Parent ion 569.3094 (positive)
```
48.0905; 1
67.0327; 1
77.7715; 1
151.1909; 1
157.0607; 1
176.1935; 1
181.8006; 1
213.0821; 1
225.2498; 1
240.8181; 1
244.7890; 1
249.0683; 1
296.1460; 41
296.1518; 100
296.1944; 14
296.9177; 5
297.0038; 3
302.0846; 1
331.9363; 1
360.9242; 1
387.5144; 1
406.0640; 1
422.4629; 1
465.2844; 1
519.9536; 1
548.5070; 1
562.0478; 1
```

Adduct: [2M+Na]+
Neutral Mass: 273.1590
Formula: C14H19N5O
Fragments: 296.1460 C14H19N5NaO+
Rdbe: 8
Groups: pyrimidine
Smiles: Cc1cnc(NC2CCC(Cc3nnc(C)o3)C2)nc1
Instrument: Bruker timsTOF Pro 2
Collision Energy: 20/40/60 eV combined
Ccs: 226.2
